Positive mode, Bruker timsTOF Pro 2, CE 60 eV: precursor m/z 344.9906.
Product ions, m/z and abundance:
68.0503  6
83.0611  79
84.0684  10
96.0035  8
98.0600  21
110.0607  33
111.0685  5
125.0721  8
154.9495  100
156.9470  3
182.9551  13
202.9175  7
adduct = [M+H]+
neutral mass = 343.9830
formula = C12H13BrN2O3S
fragments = 154.9495 C6H4Br+, 110.0607 C6H8NO+, 83.0611 C4H7N2+
smiles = Cc1nc(C)c(CNS(=O)(=O)c2ccc(Br)cc2)o1
